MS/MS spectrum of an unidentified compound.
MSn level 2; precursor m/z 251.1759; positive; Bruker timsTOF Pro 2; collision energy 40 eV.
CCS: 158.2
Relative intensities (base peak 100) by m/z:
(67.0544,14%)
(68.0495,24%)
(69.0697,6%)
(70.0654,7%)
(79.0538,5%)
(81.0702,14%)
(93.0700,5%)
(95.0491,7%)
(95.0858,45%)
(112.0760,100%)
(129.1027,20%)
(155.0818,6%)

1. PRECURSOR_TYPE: [M+H-H2O]+
2. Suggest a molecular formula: C14H24N2O3
3. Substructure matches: amide; alcohol; pyrrolidine
4. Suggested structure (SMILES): NC(=O)CC1CCN(C(=O)CC2(O)CCCCC2)C1
